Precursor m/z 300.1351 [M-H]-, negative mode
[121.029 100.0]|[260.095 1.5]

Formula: C16H19N3O3
Groups: amide; phenol; benzene ring; pyrazole
Smiles: CC(C)n1cc(C(=O)N2CCOc3cc(O)ccc3C2)cn1
Instrument: Orbitrap ID-X
Collision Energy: NCE 30%
